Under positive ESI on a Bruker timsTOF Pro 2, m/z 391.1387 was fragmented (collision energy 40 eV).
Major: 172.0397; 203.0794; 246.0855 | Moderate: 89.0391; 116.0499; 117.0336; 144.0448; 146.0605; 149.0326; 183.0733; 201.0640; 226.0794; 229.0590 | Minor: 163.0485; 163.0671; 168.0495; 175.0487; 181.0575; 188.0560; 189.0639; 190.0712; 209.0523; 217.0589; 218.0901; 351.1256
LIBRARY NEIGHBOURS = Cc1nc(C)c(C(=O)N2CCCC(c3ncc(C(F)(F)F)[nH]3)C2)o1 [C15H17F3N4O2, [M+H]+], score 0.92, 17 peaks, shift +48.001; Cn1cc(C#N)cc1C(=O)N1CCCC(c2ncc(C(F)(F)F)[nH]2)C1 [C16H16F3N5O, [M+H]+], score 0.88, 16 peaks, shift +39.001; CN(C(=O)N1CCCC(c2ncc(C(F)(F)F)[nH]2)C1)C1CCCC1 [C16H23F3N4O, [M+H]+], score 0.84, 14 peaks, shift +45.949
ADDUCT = [M+H]+
FORMULA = C19H17F3N4O2
FRAGMENTS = 246.0855 C10H11F3N3O+, 203.0794 C9H10F3N2+, 172.0397 C10H6NO2+
GROUPS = amide, benzene ring, piperidine, imidazole, trifluoromethyl
SMILES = O=C(c1ocnc1-c1ccccc1)N1CCCC(c2ncc(C(F)(F)F)[nH]2)C1
